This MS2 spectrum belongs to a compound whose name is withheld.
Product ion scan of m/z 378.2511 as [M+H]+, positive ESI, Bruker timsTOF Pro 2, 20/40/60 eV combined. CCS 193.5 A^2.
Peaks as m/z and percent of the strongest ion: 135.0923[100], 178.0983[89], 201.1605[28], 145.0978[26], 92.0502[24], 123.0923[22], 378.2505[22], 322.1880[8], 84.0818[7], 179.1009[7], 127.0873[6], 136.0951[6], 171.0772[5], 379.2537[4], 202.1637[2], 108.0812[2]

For [M+H]+ the neutral molecule weighs 378.2511 - 1.0073 = 377.2438.
Mass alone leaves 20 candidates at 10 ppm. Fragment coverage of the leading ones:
C19H31N5O3 +3.0 ppm, 98%
C17H28FN9 -3.6 ppm, 77%
C19H31F4N3 -4.2 ppm, 77%
C24H31N3O -7.7 ppm, 74%
The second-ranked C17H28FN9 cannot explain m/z 201.1605, whereas C19H31N5O3 assigns it as C10H21N2O2+.
C19H31N5O3 was retained as the molecular formula: +3.0 ppm, RDBE 7, best fragment agreement.
What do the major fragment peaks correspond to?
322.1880 C15H24N5O3+, loss of butene (C4H8)
201.1605 C10H21N2O2+, loss of C9H11N3O
178.0983 C9H12N3O+, loss of C10H20N2O2
145.0978 C6H13N2O2+, loss of C13H19N3O
135.0923 C8H11N2+, loss of C11H21N3O3
127.0873 C6H11N2O+, loss of C13H21N3O2
123.0923 C7H11N2+, loss of C12H21N3O3
92.0502 C6H6N+, loss of C13H26N4O3
84.0818 C5H10N+, loss of C14H22N4O3; tetrahydropyridinium (piperidine type)
Fragment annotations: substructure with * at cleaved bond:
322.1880 *OC(=O)NC1CCCN(C(=O)NCc2cccnc2N(C)C)C1
201.1605 *N1CCCC(NC(=O)OC(C)(C)C)C1
178.0983 *C(=O)NCc1cccnc1N(C)C
145.0978 *OC(=O)NC1CCCN(*)C1
The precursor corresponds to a C19H31N5O3 species with structure CN(C)c1ncccc1CNC(=O)N1CCCC(NC(=O)OC(C)(C)C)C1.
